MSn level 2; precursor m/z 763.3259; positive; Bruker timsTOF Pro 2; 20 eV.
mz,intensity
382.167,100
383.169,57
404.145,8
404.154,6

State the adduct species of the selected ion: [2M+H]+. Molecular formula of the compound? C20H20FN5O2. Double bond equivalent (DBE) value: 13.
